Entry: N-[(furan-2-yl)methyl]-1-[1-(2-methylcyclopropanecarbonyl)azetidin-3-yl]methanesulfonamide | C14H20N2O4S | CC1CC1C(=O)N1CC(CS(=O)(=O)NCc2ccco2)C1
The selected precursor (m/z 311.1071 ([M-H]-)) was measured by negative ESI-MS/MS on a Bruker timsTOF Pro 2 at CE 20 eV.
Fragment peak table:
- 0-5%: 160.0064 [C5H6NO3S-], 179.1189, 202.0543 [C8H12NO3S-]
- 5-30%: 63.9631 [O2S-], 64.9709 [HO2S-], 98.0614 [C5H8NO-], 108.0456 [C6H6NO-], 138.0925 [C8H12NO-], 231.0815 [C9H15N2O3S-]
- 30-100%: 136.0768 [C8H10NO-], 247.1455, 311.1080 [C14H19N2O4S-]
Ion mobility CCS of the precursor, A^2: 178.5
